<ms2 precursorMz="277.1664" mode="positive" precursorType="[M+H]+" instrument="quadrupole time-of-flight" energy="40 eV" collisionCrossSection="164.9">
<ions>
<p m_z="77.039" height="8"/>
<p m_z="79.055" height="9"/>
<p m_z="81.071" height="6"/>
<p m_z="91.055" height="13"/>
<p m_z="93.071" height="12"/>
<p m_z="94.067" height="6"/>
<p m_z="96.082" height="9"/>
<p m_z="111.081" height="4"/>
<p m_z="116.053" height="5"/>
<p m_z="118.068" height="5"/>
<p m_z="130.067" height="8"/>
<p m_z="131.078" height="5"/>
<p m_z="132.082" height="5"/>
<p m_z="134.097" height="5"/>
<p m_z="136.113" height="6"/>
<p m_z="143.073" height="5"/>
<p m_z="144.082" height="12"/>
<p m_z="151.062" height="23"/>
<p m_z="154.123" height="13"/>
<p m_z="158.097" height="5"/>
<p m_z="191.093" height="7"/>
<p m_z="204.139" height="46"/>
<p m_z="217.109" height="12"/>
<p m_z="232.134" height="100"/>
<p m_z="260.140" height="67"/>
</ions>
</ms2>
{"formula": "C14H20N4O2", "smiles": "NC(=O)c1ccc(N2CCCC3(CCCCO3)C2)nn1", "name": "6-{1-oxa-8-azaspiro[5.5]undecan-8-yl}pyridazine-3-carboxamide"}
